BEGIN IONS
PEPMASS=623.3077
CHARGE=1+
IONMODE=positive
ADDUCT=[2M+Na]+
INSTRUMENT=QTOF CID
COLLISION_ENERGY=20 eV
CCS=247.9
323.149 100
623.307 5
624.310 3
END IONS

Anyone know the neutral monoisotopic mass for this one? 300.1586. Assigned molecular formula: C16H20N4O2. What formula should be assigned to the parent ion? C32H40N8NaO4+. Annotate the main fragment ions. 323.149 C16H20N4NaO2+.
